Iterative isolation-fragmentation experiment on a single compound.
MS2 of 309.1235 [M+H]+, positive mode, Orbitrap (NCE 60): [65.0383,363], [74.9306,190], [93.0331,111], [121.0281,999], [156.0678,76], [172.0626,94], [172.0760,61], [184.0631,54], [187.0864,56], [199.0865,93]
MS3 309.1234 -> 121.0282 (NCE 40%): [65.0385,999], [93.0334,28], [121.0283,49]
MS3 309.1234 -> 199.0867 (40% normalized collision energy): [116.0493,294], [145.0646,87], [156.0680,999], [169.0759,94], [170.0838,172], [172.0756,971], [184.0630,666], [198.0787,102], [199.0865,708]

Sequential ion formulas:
C18H17N2O3+ -(C11H12N2O)-> C7H5O2+
C18H17N2O3+ -(C6H6O2)-> C12H11N2O+
{"formula": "C18H16N2O3", "smiles": "COc1ccc(-n2ncc3c2CC(c2ccco2)CC3=O)cc1", "name": "6-(2-furyl)-1-(4-methoxyphenyl)-1,5,6,7-tetrahydro-4H-indazol-4-one"}
